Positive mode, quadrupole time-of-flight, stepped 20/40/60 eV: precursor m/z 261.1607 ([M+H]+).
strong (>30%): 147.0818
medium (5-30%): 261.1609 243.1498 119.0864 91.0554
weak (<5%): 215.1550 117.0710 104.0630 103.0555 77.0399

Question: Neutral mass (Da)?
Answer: 260.1525
Question: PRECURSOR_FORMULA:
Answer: C15H21N2O2+
Question: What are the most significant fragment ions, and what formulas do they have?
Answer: 147.0818 C10H11O+; 119.0864 C9H11+; 91.0554 C7H7+
Question: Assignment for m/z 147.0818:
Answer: C10H11O+
Question: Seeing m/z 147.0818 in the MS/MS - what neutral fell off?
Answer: C5H10N2O
Question: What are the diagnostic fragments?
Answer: 91.0554 = benzyl/tropylium, 77.0399 = phenyl
Question: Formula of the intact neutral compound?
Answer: C15H20N2O2
Question: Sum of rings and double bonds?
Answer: 7
Question: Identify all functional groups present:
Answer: amide, lactam, benzene ring
Question: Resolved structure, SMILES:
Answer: CC(C)c1ccc(C(=O)NC2CCCNC2=O)cc1
Question: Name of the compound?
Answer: N-(2-oxopiperidin-3-yl)-4-(propan-2-yl)benzamide
